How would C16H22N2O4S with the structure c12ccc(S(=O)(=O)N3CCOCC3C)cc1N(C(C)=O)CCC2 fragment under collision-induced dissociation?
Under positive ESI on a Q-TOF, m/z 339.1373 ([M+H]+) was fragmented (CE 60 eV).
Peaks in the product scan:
strong (>30%): 132.081 [C9H10N+] 146.061 [C9H8NO+] 117.058 [C8H7N+] 174.092 [C11H12NO+] 105.070 [C8H9+]
medium (5-30%): 131.074 [C9H9N+] 104.050 [C7H6N+] 130.066 [C9H8N+] 77.040 [C6H5+] 103.055 [C8H7+] 91.055 [C7H7+] 79.055 86.061 [C4H8NO+] 100.076 [C5H10NO+] 115.055 [C9H7+]
weak (<5%): 133.066
